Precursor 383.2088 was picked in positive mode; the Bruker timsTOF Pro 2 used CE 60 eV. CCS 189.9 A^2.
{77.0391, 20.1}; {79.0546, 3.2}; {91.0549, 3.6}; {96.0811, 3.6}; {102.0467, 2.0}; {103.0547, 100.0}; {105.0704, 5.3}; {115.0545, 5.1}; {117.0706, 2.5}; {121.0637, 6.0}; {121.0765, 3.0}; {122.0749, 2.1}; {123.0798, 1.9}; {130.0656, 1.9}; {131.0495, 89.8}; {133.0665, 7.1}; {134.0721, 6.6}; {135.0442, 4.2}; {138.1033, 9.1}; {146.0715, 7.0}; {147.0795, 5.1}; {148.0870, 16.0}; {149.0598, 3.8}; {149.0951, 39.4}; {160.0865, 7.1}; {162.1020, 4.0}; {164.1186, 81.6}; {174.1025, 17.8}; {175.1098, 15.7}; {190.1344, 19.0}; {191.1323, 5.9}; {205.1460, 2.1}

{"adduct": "[M+H]+", "formula": "C21H26N4O3", "fragments": "190.1344 C11H16N3+, 174.1025 C10H12N3+, 164.1186 C9H14N3+, 148.0870 C8H10N3+, 138.1033 C7H12N3+, 131.0495 C9H7O+, 103.0547 C8H7+, 77.0391 C6H5+", "diagnostic_ions": "77.0391 = phenyl", "smiles": "CC(C)c1ccnc(N2CCN(C(=O)CCc3ccccc3C(=O)O)CC2)n1", "name": "2-(3-oxo-3-{4-[4-(propan-2-yl)pyrimidin-2-yl]piperazin-1-yl}propyl)benzoic acid"}
